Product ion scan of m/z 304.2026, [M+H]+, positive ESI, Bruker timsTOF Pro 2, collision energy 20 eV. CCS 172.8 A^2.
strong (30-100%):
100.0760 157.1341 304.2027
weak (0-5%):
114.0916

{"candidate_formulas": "C17H25N3O2 (+2.1 ppm), C12H26ClN7 (+5.0 ppm), C12H23F2N7 (-9.8 ppm); 10 CHNOPSFCl formulas within 10 ppm", "formula": "C17H25N3O2", "precursor_ion": "C17H26N3O2+", "smiles": "CC(NCC1CN(C)CCO1)C(=O)N1CCc2ccccc21", "name": "1-(2,3-dihydro-1H-indol-1-yl)-2-{[(4-methylmorpholin-2-yl)methyl]amino}propan-1-one"}
